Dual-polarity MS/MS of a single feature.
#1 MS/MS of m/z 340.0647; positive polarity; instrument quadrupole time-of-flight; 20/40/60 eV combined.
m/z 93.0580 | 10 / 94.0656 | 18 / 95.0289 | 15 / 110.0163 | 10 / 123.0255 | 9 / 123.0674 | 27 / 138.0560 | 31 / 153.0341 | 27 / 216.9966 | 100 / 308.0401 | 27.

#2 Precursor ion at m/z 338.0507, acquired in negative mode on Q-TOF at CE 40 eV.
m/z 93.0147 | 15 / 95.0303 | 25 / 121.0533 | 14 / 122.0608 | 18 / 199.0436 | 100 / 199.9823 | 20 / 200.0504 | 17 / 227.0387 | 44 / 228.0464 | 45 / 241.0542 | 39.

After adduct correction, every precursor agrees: 339.0574 from 340.0647 as [M+H]+; 339.0580 from 338.0507 as [M-H]-.
Based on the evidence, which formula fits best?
C15H14FNO5S
Peak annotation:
from the [M+H]+ precursor, 308.0401 C14H11FNO4S+; 216.9966 C8H6FO4S+; 153.0341 C8H6FO2+; 95.0289 C6H4F+; 94.0656 C6H8N+
Translate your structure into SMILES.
COC(=O)c1ccc(F)cc1S(=O)(=O)Nc1cccc(OC)c1
